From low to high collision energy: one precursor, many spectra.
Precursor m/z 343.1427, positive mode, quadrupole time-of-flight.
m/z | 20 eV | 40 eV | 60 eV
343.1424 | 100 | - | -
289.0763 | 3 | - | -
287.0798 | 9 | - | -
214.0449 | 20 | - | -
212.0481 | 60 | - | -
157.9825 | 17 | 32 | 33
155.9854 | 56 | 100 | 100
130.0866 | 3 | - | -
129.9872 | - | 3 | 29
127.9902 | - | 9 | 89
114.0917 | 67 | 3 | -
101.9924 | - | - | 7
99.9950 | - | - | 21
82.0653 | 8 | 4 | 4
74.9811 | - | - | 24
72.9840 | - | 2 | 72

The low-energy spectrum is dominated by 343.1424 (C16H24ClN2O4+), the high-energy spectrum by 155.9854 (C6H3ClNO2+).
Adduct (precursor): [M+H]+. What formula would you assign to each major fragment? 212.0481 C10H11ClNO2+; 155.9854 C6H3ClNO2+; 127.9902 C5H3ClNO+; 114.0917 C6H12NO+; 99.9950 C4H3ClN+. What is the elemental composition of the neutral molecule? C16H23ClN2O4. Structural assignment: COC1CC(CO)N(C(=O)c2cnc(OCC(C)C)c(Cl)c2)C1.
